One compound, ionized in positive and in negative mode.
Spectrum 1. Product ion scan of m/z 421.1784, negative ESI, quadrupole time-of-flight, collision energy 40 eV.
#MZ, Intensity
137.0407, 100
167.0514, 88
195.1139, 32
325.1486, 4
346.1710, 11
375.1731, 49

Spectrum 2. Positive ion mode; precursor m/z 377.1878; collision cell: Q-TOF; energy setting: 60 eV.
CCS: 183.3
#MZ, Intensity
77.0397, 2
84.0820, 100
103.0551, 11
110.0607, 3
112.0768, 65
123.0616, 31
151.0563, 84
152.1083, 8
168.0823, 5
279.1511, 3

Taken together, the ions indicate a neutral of 376.1802 from 421.1784 as [M+HCOO]-, 376.1805 from 377.1878 as [M+H]+.
1. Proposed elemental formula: C20H25FN2O4
2. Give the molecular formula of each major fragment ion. from the [M+H]+ precursor, 168.0823 C9H11FNO+, 151.0563 C9H8FO+, 123.0616 C8H8F+, 112.0768 C6H10NO+, 84.0820 C5H10N+
3. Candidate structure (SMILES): O=C(NCCc1cc(F)cc2c1OCOC2)C1CCCN(C(=O)C2CC2)C1
